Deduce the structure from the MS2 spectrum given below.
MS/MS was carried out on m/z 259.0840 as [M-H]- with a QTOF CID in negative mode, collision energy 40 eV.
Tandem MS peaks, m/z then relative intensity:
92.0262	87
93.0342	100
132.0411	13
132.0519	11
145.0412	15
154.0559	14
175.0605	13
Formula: C12H12N4O3
Groups: carboxylic acid, benzene ring
Smiles: O=C(O)c1cccc(OCc2nnnn2C2CC2)c1
Name: 3-[(1-cyclopropyl-1H-1,2,3,4-tetrazol-5-yl)methoxy]benzoic acid
